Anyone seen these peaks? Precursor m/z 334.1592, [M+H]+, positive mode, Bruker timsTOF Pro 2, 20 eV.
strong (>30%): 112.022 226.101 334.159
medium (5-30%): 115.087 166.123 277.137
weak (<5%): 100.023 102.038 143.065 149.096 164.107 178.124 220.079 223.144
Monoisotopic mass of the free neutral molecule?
333.1511
Which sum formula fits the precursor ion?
C17H24N3O2S+
Major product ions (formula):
226.101 C10H16N3OS+, 166.123 C10H16NO+, 115.087 C5H11N2O+, 112.022 C5H6NS+
Composition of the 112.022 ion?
C5H6NS+
Seeing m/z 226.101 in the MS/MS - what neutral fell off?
C7H8O
Give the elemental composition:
C17H23N3O2S
Rings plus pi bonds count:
8
What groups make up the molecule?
urea; benzene ring; thiazole
Tentative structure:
Cc1ccc(OCC(C)NC(=O)N(C)Cc2cnc(C)s2)cc1
